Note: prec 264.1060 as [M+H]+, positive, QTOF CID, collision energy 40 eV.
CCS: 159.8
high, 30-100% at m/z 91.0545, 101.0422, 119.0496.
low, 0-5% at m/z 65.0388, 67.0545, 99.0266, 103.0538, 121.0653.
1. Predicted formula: C14H17NO2S
2. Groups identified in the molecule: amide, thioether, benzene ring
3. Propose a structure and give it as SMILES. N(CC1CCSC1)C(=O)C1Cc2ccccc2O1
